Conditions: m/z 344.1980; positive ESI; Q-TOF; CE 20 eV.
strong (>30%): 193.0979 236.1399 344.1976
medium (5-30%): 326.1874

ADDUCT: [M+H]+
FORMULA: C19H25N3O3
PRECURSOR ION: C19H26N3O3+
FRAGMENTS: 326.1874 C19H24N3O2+; 236.1399 C12H18N3O2+; 193.0979 C10H13N2O2+
SMILES: Cc1ccccc1OCCNC(=O)c1nn(C)c2c1CC(C)OC2C
